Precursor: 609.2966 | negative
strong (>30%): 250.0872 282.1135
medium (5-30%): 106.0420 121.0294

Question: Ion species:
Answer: [M-H]-
Question: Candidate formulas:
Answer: C37H42N2O6 (-0.7 ppm), C20H47ClN8O11 (-2.3 ppm), C25H52ClFN2O9S (-4.5 ppm); 251 CHNOPSFCl formulas within 5 ppm
Question: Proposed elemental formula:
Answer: C37H42N2O6
Question: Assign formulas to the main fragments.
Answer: 282.1135 C17H16NO3-; 250.0872 C16H12NO2-; 106.0420 C7H6O-
Question: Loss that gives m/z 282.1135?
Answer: C20H25NO3
Question: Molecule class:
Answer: Benzylisoquinolines
Question: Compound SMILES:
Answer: COc1cc2c(cc1OC)C(Cc1ccc(O)c(Oc3cc4c(cc3OC)CCN(C)C4Cc3ccc(O)cc3)c1)N(C)CC2
Question: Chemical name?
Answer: Liensinine
Question: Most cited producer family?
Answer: Nelumbonaceae
Question: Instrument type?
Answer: Orbitrap ID-X
Question: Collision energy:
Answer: NCE 60%
